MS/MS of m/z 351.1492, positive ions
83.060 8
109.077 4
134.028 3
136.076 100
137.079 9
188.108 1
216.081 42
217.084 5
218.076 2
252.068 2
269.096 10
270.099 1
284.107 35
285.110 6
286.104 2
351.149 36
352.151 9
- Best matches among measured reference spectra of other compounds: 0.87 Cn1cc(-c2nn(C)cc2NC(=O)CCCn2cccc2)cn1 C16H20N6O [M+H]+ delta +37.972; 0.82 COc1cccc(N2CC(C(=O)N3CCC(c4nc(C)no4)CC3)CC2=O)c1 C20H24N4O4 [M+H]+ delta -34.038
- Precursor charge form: [M+H]+
- Elemental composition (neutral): C16H22N4O3S
- Give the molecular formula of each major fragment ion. 284.107 C12H18N3O3S+, 269.096 C12H17N2O3S+, 136.076 C8H10NO+, 109.077 C6H9N2+, 83.060 C4H7N2+
- Total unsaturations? 8
- Tentative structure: Cn1cc(C2CS(=O)(=O)CCN2C(=O)CCCn2cccc2)cn1
- Instrument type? Bruker timsTOF Pro 2
- Collision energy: 20 eV
- CCS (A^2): 178.2
